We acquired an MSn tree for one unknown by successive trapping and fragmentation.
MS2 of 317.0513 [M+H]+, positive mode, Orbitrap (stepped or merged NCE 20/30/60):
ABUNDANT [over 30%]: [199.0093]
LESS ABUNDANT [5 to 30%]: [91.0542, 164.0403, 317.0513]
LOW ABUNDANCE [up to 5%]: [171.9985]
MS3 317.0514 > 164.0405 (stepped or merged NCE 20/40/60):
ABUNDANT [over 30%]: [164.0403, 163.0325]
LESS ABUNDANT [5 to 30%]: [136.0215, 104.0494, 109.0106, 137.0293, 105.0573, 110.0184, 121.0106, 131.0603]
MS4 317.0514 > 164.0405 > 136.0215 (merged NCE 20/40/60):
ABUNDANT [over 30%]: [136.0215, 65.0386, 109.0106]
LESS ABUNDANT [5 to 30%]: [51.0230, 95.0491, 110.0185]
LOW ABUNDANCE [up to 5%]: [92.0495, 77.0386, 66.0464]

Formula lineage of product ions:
C16H14ClN2OS+ -(C8H6ClO)-> C8H8N2S+ -(CH2N)-> C7H6NS+
- Formula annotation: C16H13ClN2OS
- In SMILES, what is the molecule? N(C(=O)Cc1ccccc1)c1nc2cc(Cl)c(C)cc2s1
